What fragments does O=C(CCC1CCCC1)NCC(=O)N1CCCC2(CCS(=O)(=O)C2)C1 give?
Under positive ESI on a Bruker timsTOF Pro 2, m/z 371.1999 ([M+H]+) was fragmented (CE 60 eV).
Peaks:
(77.0394, 5) = C6H5+
(79.0549, 36) = C6H7+
(81.0707, 8) = C6H9+
(91.0546, 4) = C7H7+
(96.0811, 11) = C6H10N+
(97.0888, 8) = C6H11N+
(97.1018, 5) = C7H13+
(107.0859, 19) = C8H11+
(110.0967, 12) = C7H12N+
(124.1124, 5) = C8H14N+
(125.1198, 4) = C8H15N+
(190.0902, 100) = C8H16NO2S+
Ion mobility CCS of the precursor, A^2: 184.7
